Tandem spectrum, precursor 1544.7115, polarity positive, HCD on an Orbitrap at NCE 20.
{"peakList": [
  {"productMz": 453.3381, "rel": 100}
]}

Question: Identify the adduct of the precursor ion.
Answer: [M+NH4]+
Question: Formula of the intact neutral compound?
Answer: C70H110O36
Question: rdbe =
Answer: 16
Question: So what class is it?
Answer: Terpene glycosides
Question: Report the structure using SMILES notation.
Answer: CC1OC(OC2C(O)C(OC(=O)C34CCC(C)(C)CC3C3=CCC5C6(C)CCC(OC7OC(C(=O)O)C(O)C(OC8OCC(O)C(O)C8O)C7OC7OC(CO)C(O)C(O)C7O)C(C)(C=O)C6CCC5(C)C3(C)CC4O)OC(C)C2OC2OC(C)C(OC3OCC(O)C(O)C3O)C(O)C2O)C(O)C(O)C1O
